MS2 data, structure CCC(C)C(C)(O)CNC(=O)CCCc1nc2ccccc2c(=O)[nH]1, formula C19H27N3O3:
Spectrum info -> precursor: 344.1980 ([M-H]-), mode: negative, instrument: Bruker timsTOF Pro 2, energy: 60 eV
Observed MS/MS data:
159.0564 100
171.0563 42
141.0457 5
117.0457 3
CCS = 184.3
